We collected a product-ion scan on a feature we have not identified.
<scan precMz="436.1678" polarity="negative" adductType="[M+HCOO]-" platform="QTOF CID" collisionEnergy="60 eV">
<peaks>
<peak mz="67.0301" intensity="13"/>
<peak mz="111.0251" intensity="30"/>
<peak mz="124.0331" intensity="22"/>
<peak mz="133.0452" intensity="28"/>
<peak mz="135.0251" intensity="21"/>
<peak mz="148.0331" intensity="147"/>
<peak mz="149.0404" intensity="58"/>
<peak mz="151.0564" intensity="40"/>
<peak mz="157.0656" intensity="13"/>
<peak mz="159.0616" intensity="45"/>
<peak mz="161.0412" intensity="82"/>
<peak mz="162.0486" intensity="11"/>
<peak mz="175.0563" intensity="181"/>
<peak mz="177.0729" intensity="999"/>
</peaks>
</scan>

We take [M+HCOO]-, so the intact neutral weighs 436.1678 - 44.9982 = 391.1696 Da.
Got 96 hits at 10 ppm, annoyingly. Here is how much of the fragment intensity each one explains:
C23H22FN3O2 0.0 ppm, 100%
C13H20F3N9O2 +1.0 ppm, 100%
C16H22FN9S -1.8 ppm, 100%
C23H22FN3O2 or C13H20F3N9O2? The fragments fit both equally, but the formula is C23H22FN3O2 (0.0 ppm, RDBE 14).
Identify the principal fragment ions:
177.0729 C11H10FO-, loss of C13H13N3O3
175.0563 C11H8FO-, loss of C13H15N3O3
161.0412 C10H6FO-, loss of C14H17N3O3
159.0616 C11H8F-, loss of C13H15N3O4
151.0564 C9H8FO-, loss of C15H15N3O3
149.0404 C9H6FO-, loss of C15H17N3O3
Proposed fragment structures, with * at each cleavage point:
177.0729 *C1CC12CCOc1ccc(F)cc12
175.0563 *C1CC12CCOc1ccc(F)cc12
151.0564 *C1(*)CCOc2ccc(F)cc21
149.0404 *C1(*)CCOc2ccc(F)cc21
With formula C23H22FN3O2, the structure that explains the spectrum is c1c(CNC(=O)C2CC23CCOc2ccc(F)cc23)cccc1Cn1ccnc1.
Stereochemical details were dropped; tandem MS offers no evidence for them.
